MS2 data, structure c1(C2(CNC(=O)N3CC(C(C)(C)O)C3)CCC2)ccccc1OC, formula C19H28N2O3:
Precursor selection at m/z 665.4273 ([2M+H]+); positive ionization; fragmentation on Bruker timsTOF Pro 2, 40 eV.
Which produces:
98.0966 (7) = C6H12N+
116.1071 (13) = C6H14NO+
121.0655 (3) = C8H9O+
159.1133 (6) = C7H15N2O2+
175.1129 (5) = C12H15O+
315.2050 (3) = C19H27N2O2+
333.2179 (100) = C19H29N2O3+
